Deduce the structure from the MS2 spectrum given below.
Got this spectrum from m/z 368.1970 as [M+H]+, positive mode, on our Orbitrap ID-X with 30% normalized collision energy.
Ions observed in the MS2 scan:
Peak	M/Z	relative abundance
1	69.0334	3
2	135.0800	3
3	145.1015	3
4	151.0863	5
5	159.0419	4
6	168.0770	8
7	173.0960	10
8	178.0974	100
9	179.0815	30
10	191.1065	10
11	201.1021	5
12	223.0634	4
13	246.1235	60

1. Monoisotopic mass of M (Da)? 367.1896
2. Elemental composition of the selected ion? C21H26N3O3+
3. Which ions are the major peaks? 246.1235 C13H16N3O2+; 178.0974 C9H12N3O+; 173.0960 C12H13O+
4. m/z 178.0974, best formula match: C9H12N3O+
5. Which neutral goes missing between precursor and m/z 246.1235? C8H10O
6. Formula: C21H25N3O3
7. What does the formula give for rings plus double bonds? 11
8. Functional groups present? amide; benzene ring; pyridine
9. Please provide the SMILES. Cc1ccc(OCCCC(=O)N2CCCc3ccc(C(N)=O)nc32)cc1C
